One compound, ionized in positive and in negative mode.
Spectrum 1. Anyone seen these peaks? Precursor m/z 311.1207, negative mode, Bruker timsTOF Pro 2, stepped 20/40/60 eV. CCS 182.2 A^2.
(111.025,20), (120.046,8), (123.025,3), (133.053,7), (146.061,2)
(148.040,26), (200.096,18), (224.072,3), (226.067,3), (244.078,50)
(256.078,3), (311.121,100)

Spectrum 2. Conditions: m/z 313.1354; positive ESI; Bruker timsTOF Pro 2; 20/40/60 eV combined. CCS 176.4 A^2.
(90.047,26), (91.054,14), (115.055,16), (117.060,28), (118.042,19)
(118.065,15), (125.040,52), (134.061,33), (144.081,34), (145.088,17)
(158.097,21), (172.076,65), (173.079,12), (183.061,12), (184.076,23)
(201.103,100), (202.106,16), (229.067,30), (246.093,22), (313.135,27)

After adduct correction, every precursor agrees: 312.1280 from 311.1207 as [M-H]-, 312.1281 from 313.1354 as [M+H]+.
Formula: C18H17FN2O2. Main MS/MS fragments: from the [M-H]- precursor, 244.078 C14H11FNO2-; 200.096 C12H12N2O-; 148.040 C8H6NO2-; 120.046 C7H6NO-; 111.025 C6H4FO-. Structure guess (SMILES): c1cc(F)cc(OCc2cccc(C(=O)NCC(C)C#N)c2)c1.
